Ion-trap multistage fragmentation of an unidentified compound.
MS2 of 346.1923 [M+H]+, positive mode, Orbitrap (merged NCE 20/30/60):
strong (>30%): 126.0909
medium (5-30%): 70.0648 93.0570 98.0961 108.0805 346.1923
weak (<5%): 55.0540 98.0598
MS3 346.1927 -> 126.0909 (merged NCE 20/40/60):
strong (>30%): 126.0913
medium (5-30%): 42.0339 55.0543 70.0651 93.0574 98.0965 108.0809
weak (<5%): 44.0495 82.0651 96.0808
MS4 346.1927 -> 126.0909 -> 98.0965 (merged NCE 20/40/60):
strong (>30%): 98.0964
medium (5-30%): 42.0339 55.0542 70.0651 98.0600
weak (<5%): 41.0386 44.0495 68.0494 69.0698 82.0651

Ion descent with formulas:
C19H25FN3O2+ -(C12H13FN2O)-> C7H12NO+ -(CO)-> C6H12N+
Based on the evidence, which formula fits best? C19H24FN3O2. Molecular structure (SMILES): CN1CCC(C(=O)N2CCCC(c3nc4ccc(F)cc4o3)C2)CC1.
